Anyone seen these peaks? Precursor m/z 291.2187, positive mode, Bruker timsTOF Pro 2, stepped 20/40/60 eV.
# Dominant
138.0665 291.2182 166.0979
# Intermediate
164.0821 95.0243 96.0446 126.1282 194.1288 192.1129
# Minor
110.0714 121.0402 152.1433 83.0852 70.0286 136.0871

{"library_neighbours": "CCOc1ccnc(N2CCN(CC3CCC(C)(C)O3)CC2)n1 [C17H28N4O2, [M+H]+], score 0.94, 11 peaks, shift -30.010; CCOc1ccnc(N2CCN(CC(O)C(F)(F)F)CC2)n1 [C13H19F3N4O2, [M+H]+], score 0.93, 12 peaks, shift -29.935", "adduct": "[M+H]+", "neutral_mass": "290.2107", "formula": "C16H26N4O", "precursor_ion": "C16H27N4O+", "fragments": "166.0979 C8H12N3O+, 164.0821 C8H10N3O+, 138.0665 C6H8N3O+", "groups": "tertiary amine; piperazine; pyrimidine", "smiles": "CCOc1ccnc(N2CCN(CC3CCCC3)CC2)n1", "name": "2-[4-(cyclopentylmethyl)piperazin-1-yl]-4-ethoxypyrimidine"}
